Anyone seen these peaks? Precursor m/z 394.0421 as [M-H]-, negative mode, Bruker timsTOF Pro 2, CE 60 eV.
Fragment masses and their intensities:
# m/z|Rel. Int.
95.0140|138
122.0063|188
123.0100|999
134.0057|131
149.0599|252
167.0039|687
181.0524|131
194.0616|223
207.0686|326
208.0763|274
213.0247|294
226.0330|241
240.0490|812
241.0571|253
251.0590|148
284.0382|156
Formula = C17H17NO6S2
Smiles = CSc1cc(C(=O)O)ccc1NS(=O)(=O)c1ccc2c(c1)OCCCO2
